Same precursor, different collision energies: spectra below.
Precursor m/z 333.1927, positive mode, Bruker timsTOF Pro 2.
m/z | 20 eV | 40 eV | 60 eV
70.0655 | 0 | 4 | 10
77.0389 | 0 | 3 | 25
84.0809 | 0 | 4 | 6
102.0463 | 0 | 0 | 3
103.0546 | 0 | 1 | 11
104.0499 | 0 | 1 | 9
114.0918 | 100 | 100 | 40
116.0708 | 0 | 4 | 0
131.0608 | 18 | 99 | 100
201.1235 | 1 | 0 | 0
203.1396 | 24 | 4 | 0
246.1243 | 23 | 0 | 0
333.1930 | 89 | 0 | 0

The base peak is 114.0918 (C6H12NO+) when the collision energy is low and 131.0608 (C8H7N2+) when it is high.
Question: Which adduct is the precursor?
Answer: [M+H]+
Question: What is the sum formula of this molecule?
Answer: C17H24N4O3
Question: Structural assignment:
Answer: COC(=O)CN(CCN1CCOCC1)Cc1ccc2cn[nH]c2c1
